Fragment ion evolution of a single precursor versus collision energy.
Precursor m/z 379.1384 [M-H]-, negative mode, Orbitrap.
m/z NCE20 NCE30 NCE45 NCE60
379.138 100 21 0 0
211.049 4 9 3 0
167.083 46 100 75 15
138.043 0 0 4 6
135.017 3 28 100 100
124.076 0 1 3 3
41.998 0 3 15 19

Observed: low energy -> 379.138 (C18H18F3N4O2-) base peak; high energy -> 135.017 (C4H2F3N2-) base peak.
Question: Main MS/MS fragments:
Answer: 167.083 C8H11N2O2-, 135.017 C4H2F3N2-, 41.998 CNO-
Question: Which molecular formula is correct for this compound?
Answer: C18H19F3N4O2
Question: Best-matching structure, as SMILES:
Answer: CNC(=O)C1(NC(=O)c2cccc(-n3nccc3C(F)(F)F)c2)CCCC1
